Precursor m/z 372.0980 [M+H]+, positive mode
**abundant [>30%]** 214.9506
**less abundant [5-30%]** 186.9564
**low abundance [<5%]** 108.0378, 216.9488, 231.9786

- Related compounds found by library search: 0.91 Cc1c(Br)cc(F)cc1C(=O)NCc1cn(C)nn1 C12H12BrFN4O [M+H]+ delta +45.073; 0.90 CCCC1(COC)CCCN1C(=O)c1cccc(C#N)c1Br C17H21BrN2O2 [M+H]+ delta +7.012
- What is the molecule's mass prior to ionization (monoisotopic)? 371.0896
- Give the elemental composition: C17H23BrFNO2
- Fragmentation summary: 214.9506 C8H5BrFO+, 186.9564 C7H5BrF+
- Degrees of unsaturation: 6
- Functional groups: amide, benzene ring, aryl fluoride, aryl bromide
- Please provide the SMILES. Cc1ccc(F)c(Br)c1C(=O)NCC(C)(C)C1CCOCC1
- Instrument: Bruker timsTOF Pro 2
- Energy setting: 40 eV
- CCS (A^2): 173.6
